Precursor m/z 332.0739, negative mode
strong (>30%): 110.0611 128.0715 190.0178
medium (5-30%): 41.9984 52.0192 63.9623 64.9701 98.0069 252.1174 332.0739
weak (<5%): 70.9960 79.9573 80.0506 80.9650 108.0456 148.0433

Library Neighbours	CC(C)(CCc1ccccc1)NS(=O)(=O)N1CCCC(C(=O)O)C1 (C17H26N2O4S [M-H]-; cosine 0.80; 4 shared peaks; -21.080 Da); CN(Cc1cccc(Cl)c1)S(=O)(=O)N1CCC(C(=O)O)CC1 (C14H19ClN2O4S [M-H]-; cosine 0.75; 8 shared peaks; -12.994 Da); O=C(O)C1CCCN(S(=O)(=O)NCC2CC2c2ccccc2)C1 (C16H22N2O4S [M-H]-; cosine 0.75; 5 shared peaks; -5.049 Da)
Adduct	[M-H]-
Formula	C12H19N3O4S2
Groups	carboxylic acid; sulfonamide; piperidine; thiazole
Smiles	Cc1csc(C(C)NS(=O)(=O)N2CCCC(C(=O)O)C2)n1
Instrument	Orbitrap ID-X, MSn scans merged into one pseudo-MS2
Collision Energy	stepped or merged NCE 20/30/40/60
